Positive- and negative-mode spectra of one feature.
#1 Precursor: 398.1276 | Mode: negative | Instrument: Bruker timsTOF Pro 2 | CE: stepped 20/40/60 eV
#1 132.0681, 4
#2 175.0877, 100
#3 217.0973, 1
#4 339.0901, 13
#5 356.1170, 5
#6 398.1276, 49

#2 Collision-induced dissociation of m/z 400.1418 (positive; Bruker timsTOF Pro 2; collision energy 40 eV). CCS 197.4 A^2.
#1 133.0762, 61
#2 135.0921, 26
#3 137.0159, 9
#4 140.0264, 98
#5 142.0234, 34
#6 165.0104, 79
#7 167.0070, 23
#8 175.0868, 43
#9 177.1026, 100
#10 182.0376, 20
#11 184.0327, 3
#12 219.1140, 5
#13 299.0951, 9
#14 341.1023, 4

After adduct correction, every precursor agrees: 399.1349 from 398.1276 as [M-H]-, 399.1345 from 400.1418 as [M+H]+.
FORMULA	C21H22ClN3O3
FRAGMENTS	from the [M-H]- precursor, 356.1170 C19H19ClN3O2-; 339.0901 C19H16ClN2O2-; 175.0877 C10H11N2O-
SMILES	C1CN(C(C)=O)c2ccc(NC(=O)CC(NC(C)=O)c3ccc(Cl)cc3)cc21
